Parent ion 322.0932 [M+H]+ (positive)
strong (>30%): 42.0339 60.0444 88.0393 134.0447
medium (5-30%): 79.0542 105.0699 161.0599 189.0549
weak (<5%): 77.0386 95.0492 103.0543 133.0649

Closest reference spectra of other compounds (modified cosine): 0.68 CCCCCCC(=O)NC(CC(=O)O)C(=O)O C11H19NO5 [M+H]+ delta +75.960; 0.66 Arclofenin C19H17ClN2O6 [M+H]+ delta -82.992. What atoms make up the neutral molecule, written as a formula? C15H15NO7. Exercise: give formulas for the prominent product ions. 189.0549 C11H9O3+, 161.0599 C10H9O2+, 134.0447 C4H8NO4+, 133.0649 C9H9O+, 88.0393 C3H6NO2+, 60.0444 C2H6NO+, 42.0339 C2H4N+. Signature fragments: 77.0386 = phenyl. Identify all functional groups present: carboxylic acid, phenol, tertiary amine, benzene ring. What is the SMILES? Cc1cc(=O)oc2c(CN(CC(=O)O)CC(=O)O)c(O)ccc12. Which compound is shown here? Calcein Blue. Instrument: Orbitrap ID-X, MSn scans merged into one pseudo-MS2. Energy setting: NCE 15/20/40/60 merged.
